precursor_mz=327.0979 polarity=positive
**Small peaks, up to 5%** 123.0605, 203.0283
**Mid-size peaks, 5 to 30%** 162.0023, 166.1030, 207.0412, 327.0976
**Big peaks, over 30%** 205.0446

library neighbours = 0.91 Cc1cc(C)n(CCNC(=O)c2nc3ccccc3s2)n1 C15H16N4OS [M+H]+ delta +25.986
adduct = [M+H]+
formula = C15H16F2N2O2S
fragments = 166.1030 C10H13FN+, 162.0023 C5H5FNO2S+, 123.0605 C8H8F+
groups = sulfonamide, benzene ring, pyridine, aryl fluoride
smiles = CCN(C(C)c1ccc(F)cc1)S(=O)(=O)c1cncc(F)c1
name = N-ethyl-5-fluoro-N-[1-(4-fluorophenyl)ethyl]pyridine-3-sulfonamide
instrument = Bruker timsTOF Pro 2
collision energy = 20 eV
ccs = 165.5
